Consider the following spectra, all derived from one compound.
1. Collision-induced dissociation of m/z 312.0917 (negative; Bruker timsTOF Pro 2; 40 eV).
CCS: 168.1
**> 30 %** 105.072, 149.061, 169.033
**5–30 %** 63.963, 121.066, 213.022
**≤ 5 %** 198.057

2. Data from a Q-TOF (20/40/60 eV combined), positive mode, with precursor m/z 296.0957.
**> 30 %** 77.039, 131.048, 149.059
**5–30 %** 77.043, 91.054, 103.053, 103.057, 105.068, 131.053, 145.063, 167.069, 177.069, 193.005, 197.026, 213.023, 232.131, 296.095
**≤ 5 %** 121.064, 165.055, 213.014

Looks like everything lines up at 313.0990 from 312.0917 as [M-H]-, 313.0990 from 296.0957 as [M+H-H2O]+ neutral.
Q: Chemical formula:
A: C14H19NO5S
Q: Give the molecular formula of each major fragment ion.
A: from the [M-H]- precursor, 213.022 C9H9O4S-; 169.033 C8H9O2S-; 149.061 C9H9O2-; 105.072 C8H9-; 63.963 O2S-
Q: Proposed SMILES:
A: CCC1(O)CN(S(=O)(=O)c2cc(C(=O)O)c(C)cc2C)C1
